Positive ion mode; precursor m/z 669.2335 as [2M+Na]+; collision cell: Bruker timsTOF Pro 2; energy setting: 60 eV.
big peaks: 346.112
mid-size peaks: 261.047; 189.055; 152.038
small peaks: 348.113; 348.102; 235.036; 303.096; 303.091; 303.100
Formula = C14H18FN5OS
